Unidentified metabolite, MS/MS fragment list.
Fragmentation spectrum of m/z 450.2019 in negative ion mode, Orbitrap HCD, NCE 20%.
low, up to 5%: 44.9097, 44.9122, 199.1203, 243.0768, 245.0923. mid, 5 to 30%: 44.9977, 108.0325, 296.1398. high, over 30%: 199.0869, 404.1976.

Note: [M+HCOO]- assumed; M = 450.2019 - 44.9982 = 405.2037 Da.
5 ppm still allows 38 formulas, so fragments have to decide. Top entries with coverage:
C22H29F2N3S -3.3 ppm, 98%
C24H27N3O3 -3.8 ppm, 98%
C15H29FN7O3P -4.1 ppm, 59%
C16H29ClFN7O2 -4.5 ppm, 59%
C17H32F4NO3P -4.7 ppm, 57%
Equal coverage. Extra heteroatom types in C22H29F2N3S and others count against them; C24H27N3O3 stands (-3.8 ppm, RDBE 13).
The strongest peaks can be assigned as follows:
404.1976 C24H26N3O3-, loss of formic acid from the adduct (CH2O2)
296.1398 C17H18N3O2-, loss of C8H10O3
199.0869 C12H11N2O-, loss of C13H17NO4
108.0325 C5H4N2O-, loss of C20H24NO4
Pretty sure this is c1cc(NC(=O)NC(C)(C)COCc2ccccc2)cn(Cc2ccccc2)c1=O - formula checks out as C24H27N3O3.
